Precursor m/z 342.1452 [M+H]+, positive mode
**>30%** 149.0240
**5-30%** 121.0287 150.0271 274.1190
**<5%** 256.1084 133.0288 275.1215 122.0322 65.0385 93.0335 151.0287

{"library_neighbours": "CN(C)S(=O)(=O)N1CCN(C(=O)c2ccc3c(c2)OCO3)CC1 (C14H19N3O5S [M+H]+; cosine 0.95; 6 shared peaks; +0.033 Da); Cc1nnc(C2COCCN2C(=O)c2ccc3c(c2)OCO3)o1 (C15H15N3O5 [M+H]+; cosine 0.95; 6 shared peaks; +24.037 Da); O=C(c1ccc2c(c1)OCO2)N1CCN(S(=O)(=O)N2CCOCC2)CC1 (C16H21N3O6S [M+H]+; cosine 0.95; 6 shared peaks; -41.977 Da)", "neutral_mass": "341.1376", "formula": "C18H19N3O4", "fragments": "274.1190 C14H16N3O3+, 149.0240 C8H5O3+, 121.0287 C7H5O2+", "smiles": "O=C(O)c1cccc(C(=O)N2CCCC(c3noc(C4CC4)n3)C2)c1", "instrument": "Bruker timsTOF Pro 2", "collision_energy": "40 eV", "ccs": "180.9"}
